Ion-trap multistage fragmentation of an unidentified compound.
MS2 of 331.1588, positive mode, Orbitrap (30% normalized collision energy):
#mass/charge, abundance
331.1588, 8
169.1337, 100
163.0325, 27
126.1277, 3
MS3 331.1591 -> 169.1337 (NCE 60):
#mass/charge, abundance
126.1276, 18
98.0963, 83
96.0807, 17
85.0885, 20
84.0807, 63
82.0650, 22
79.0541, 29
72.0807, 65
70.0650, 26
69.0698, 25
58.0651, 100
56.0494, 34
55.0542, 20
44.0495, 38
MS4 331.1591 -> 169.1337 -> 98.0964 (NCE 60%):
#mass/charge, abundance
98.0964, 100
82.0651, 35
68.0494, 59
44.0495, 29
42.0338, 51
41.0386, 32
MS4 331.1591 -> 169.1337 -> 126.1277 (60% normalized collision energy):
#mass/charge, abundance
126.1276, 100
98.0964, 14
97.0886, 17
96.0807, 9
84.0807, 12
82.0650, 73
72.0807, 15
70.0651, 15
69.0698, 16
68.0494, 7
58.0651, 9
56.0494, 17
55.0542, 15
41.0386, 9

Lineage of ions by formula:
C17H23N4OS+ -(C8H6N2S)-> C9H17N2O+ -(C3H5NO)-> C6H12N+
C17H23N4OS+ -(C8H6N2S)-> C9H17N2O+ -(CHNO)-> C8H16N+
1. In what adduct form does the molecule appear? [M+H]+
2. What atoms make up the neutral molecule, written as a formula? C17H22N4OS
3. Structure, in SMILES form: CCN1CCC(CNC(=O)c2nc(-c3ccccc3)ns2)CC1
